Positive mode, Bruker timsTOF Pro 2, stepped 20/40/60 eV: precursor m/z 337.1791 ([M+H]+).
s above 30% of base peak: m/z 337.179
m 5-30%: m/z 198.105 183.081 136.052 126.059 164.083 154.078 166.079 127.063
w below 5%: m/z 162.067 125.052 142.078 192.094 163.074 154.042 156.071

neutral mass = 336.1710
precursor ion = C15H22FN6O2+
fragments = 198.105 C9H13FN3O+; 192.094 C10H11FN3+; 166.079 C8H9FN3+; 154.078 C7H9FN3+; 142.078 C6H9FN3+; 126.059 C6H7FN2+; 125.052 C6H6FN2+
formula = C15H21FN6O2
rdbe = 8
smiles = CCc1ncnc(N2CC(OC)CC2c2n[nH]c(=O)n2CC)c1F
